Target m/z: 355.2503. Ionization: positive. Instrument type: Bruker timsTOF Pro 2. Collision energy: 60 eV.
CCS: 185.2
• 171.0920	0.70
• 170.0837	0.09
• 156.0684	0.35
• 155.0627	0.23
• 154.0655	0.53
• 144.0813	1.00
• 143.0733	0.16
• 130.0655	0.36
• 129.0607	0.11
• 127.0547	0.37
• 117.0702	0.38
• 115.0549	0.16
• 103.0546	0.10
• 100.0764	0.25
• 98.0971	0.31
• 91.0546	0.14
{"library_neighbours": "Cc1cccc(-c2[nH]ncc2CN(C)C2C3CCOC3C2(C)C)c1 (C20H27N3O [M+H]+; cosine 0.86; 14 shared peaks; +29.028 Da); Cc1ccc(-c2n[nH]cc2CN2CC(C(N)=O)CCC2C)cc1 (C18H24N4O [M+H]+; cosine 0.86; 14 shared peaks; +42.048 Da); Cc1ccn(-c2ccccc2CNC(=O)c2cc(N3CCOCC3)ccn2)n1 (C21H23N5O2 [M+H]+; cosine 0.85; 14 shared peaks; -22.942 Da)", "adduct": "[M+H]+", "neutral_mass": "354.2420", "formula": "C21H30N4O", "precursor_ion": "C21H31N4O+", "diagnostic_ions": "100.0764 = methylene-morpholinium", "smiles": "Cc1cccc(-c2[nH]ncc2CN2CCCC(CN3CCOCC3)C2)c1"}
